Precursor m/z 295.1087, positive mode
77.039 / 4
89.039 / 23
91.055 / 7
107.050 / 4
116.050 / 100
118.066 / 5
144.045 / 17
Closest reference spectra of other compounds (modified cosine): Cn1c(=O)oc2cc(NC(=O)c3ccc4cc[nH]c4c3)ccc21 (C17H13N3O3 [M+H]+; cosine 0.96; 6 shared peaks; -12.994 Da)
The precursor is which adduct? [M+H]+
Candidate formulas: C10H14N8OS (+1.0 ppm), C17H14N2O3 (+3.3 ppm), C9H15F5N2O3 (+3.9 ppm), C12H12F2N6O (-9.0 ppm); 38 CHNOPSFCl formulas within 10 ppm
Formula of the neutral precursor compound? C17H14N2O3
What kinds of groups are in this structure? carboxylic acid; amide; benzene ring; indole
Report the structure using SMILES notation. Cc1ccc(C(=O)O)cc1NC(=O)c1ccc2cc[nH]c2c1
Instrument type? Bruker timsTOF Pro 2
Which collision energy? 60 eV
CCS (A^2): 172.2
